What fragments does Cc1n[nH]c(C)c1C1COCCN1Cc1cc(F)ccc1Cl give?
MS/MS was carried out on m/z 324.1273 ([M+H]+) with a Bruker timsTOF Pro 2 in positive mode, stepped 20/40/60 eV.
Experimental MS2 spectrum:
strong (>30%): 143.0066 [C7H5ClF+] 186.0488 [C9H10ClFN+] 324.1281 [C16H20ClFN3O+]
medium (5-30%): 97.0767 [C5H9N2+] 123.0924 139.0873 [C7H11N2O+]
weak (<5%): 107.0298 [C7H4F+] 108.0371 [C7H5F+] 109.0767 124.0566 [C7H7FN+] 138.0797 157.0222 [C8H7ClF+] 228.0594 [C11H12ClFNO+]
Ion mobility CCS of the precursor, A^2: 168.8
